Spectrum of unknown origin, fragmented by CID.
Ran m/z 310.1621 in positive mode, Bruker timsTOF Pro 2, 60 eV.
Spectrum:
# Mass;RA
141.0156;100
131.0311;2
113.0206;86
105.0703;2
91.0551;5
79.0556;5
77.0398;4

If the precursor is [M+H]+, then M = 310.1621 - 1.0073 = 309.1548 Da.
Of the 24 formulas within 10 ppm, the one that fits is C17H21F2NO2 (+2.5 ppm, RDBE 7).
Assigned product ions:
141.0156 C7H3F2O+, loss of C10H19NO
113.0206 C6H3F2+, loss of C11H19NO2
Which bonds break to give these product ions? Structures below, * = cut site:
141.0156 *C(=O)c1ccc(F)c(F)c1
113.0206 *c1ccc(F)c(F)c1
Thus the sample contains 3-(3,4-difluorobenzoyl)-3-azaspiro[5.5]undecan-9-ol (C17H21F2NO2), drawn as O=C(c1ccc(F)c(F)c1)N1CCC2(CCC(O)CC2)CC1.
